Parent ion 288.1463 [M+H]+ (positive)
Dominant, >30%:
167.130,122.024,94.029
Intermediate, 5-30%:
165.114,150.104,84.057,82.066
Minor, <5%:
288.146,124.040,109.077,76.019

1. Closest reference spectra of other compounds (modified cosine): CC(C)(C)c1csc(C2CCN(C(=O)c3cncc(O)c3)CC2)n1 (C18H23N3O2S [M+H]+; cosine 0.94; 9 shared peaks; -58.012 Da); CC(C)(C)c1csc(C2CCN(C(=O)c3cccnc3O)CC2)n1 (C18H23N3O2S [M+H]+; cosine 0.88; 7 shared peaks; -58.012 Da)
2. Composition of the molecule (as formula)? C14H17N5O2
3. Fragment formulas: 167.130 C8H15N4+; 165.114 C8H13N4+; 150.104 C8H12N3+; 122.024 C6H4NO2+; 94.029 C5H4NO+; 84.057 C3H6N3+; 82.066 C5H8N+
4. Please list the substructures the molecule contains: amide, pyridine, piperidine
5. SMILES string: C1(c2nncn2C)CCN(C(=O)c2cncc(O)c2)CC1
6. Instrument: Bruker timsTOF Pro 2
7. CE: 40 eV
8. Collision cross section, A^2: 166.1
